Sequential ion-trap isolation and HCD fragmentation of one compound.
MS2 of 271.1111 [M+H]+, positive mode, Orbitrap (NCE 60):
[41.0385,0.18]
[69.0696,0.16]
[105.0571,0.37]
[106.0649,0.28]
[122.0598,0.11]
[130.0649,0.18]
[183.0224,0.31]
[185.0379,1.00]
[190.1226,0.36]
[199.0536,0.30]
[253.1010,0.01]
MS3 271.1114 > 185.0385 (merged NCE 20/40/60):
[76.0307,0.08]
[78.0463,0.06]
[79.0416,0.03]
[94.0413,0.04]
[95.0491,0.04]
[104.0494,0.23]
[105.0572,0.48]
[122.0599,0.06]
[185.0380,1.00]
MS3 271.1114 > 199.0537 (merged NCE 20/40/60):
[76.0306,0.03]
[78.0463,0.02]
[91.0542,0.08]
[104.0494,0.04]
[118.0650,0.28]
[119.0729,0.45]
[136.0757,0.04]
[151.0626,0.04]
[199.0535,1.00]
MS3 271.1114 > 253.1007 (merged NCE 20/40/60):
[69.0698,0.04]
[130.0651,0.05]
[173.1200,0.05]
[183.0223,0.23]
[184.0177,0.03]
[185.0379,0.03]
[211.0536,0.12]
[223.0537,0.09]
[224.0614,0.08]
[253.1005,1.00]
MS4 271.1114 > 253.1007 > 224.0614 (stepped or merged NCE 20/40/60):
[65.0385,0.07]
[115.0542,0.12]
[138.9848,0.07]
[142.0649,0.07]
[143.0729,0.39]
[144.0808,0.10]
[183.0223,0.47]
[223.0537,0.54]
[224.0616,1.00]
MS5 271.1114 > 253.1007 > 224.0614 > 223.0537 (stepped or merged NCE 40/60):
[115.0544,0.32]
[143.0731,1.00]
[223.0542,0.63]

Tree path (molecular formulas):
C12H19N2O3S+ -(C5H10O)-> C7H9N2O2S+
C12H19N2O3S+ -(C4H8O)-> C8H11N2O2S+
C12H19N2O3S+ -(H2O)-> C12H17N2O2S+ -(C2H5)-> C10H12N2O2S+ -(H)-> C10H11N2O2S+
1. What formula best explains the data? C12H18N2O3S
2. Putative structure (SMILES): NS(=O)(=O)c1ccc(N2CCC(CO)CC2)cc1
